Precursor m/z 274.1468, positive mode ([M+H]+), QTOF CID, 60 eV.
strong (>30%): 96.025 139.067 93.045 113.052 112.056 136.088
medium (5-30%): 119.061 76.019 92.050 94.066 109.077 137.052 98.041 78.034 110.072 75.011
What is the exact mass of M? 273.1390. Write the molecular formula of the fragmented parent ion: C14H17FN5+. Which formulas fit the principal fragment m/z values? 139.067 C7H8FN2+, 136.088 C7H10N3+, 113.052 C5H6FN2+, 96.025 C5H3FN+, 93.045 C5H5N2+. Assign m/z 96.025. C5H3FN+. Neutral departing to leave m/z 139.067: C7H9N3. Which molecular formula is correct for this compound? C14H16FN5. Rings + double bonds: 9. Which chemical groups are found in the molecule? aniline nitrogen, pyridine, piperazine, pyrimidine, aryl fluoride. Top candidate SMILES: n1cccc(F)c1N1CCN(c2nccc(C)n2)CC1. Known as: 2-[4-(3-fluoropyridin-2-yl)piperazin-1-yl]-4-methylpyrimidine.
